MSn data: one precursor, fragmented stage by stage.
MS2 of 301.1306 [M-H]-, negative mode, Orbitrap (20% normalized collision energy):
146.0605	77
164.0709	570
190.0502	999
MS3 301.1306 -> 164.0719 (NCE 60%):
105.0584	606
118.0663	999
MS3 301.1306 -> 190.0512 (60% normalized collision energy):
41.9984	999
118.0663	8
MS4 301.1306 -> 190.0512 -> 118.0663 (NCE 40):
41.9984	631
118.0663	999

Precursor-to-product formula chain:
C15H17N4O3- -(C6H7N3O)-> C9H10NO2-
C15H17N4O3- -(C5H9N3)-> C10H8NO3- -(C2O3)-> C8H8N-
FORMULA: C15H18N4O3
SMILES: CCn1ccc(NC(=O)Nc2cccc(CCC(=O)O)c2)n1
